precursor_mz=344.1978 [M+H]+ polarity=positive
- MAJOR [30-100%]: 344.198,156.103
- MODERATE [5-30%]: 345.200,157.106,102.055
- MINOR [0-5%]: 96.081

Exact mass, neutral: 343.1896. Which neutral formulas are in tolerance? C9H26FN9O2S (-2.6 ppm), C19H25N3O3 (+2.7 ppm), C11H29N5O5S (+4.6 ppm); 40 CHNOPSFCl formulas within 10 ppm. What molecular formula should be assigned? C19H25N3O3. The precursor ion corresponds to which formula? C19H26N3O3+. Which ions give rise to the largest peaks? 156.103 C8H14NO2+; 102.055 C4H8NO2+; 96.081 C6H10N+. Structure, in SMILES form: COC(=O)CN1CCC(Nc2ccc(C)c(-c3nc(C)co3)c2)CC1. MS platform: Bruker timsTOF Pro 2. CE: 20 eV. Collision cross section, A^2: 185.5.
